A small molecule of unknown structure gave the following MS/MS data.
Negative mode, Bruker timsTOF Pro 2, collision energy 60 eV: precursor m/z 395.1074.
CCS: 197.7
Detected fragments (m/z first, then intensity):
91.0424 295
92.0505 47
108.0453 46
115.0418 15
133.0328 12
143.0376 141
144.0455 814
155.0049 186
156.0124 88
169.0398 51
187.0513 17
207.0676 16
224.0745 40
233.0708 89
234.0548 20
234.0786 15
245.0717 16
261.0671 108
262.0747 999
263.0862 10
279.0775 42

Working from [M-H]-: M = 395.1074 + 1.0073 = 396.1147 Da.
Mass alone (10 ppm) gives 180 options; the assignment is C21H20N2O4S, error +0.8 ppm, RDBE 13.
Assigned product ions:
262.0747 C16H10N2O2-, loss of C5H9O2S
261.0671 C16H9N2O2-, loss of C5H10O2S
233.0708 C15H9N2O-, loss of C6H10O3S
169.0398 C10H5N2O-, loss of C11H14O3S
156.0124 C6H6NO2S-, loss of C15H13NO2
155.0049 C6H5NO2S-, loss of C15H14NO2
144.0455 C9H6NO-, loss of C12H13NO3S
92.0505 C6H6N-, loss of C15H13NO4S
91.0424 C6H5N-, loss of C15H14NO4S
Bond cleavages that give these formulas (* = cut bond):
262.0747 *c1cccc(NC(=O)c2c[nH]c3ccccc3c2=O)c1
261.0671 *c1cccc(NC(=O)c2c[nH]c3ccccc3c2=O)c1
156.0124 *Nc1cccc(S(*)(=O)=O)c1
155.0049 *Nc1cccc(S(*)(=O)=O)c1
Result: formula C21H20N2O4S, SMILES O=C(Nc1cccc(S(=O)(=O)C2CCCC2)c1)c1c[nH]c2ccccc2c1=O
